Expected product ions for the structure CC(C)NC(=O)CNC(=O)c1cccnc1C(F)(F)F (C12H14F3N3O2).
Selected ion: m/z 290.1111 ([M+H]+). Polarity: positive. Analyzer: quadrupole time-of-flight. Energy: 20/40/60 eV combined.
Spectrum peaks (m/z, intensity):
| m/z | rel. int. |
|---|---|
| 76.019 | 4 |
| 96.025 | 30 |
| 100.076 | 3 |
| 146.022 | 77 |
| 174.017 | 100 |
| 203.043 | 25 |
| 231.038 | 9 |
| 290.112 | 2 |
Collision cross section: 160.1
